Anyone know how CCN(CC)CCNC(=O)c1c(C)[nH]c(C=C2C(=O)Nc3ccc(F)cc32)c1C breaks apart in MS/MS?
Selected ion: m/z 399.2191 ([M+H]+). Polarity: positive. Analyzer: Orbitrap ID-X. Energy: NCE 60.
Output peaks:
100.1120,12%[C6H14N+] 189.0459,11% 210.0714,11%[C14H9FN+] 214.0664,15% 227.0980,11%[C14H12FN2+] 238.0662,45%[C15H9FNO+] 255.0927,38%[C15H12FN2O+] 283.0876,100%[C16H12FN2O2+]
